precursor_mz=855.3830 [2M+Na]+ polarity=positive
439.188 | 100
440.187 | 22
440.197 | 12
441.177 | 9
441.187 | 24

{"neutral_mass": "416.1979", "formula": "C22H29ClN4O2", "instrument": "Bruker timsTOF Pro 2", "collision_energy": "40 eV", "ccs": "284.6"}
